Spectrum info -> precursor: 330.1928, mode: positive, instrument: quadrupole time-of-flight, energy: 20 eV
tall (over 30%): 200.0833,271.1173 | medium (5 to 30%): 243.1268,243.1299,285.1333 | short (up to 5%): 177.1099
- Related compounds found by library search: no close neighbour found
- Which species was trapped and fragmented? [M+H]+
- Formula: C17H23N5O2
- Note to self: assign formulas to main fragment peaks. 285.1333 C15H17N4O2+; 271.1173 C14H15N4O2+
- IHD? 9
- Connectivity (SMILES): CCN(C)C(=O)C(C)NC(=O)c1cccc(Nc2cnn(C)c2)c1
- Which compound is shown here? N-ethyl-N-methyl-2-({3-[(1-methyl-1H-pyrazol-4-yl)amino]phenyl}formamido)propanamide
